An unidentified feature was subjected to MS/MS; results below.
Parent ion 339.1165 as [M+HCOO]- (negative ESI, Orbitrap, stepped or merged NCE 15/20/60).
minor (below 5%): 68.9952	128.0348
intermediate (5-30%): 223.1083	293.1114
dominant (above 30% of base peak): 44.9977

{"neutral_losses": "CH2O2 (formic acid from the adduct) to 293.1114", "formula": "C12H17F3N2O3", "groups": "amide; lactam; morpholine; trifluoromethyl", "smiles": "CC1(C)CN(C(=O)C2CCC(=O)N2)CC(C(F)(F)F)O1"}
